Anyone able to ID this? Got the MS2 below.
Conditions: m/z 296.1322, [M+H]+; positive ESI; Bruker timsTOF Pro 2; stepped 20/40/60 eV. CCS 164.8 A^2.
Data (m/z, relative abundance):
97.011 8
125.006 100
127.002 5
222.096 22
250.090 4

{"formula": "C15H21NO3S", "smiles": "CCOC(=O)C1(NC(=O)c2sccc2C)CCCCC1"}
